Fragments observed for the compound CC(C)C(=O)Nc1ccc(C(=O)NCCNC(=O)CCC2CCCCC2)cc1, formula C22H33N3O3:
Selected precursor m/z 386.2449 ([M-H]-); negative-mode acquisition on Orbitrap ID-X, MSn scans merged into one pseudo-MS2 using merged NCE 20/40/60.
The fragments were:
mz,intensity,formula
41.9982,9,CNO-
92.0505,42,C6H6N-
117.0458,5,C7H5N2-
154.1235,14,C9H16NO-
162.0922,100,C10H12NO-
187.0874,15,C11H11N2O-
231.1129,2,C13H15N2O2-
248.1394,7,C13H18N3O2-
386.2449,42,C22H32N3O3-
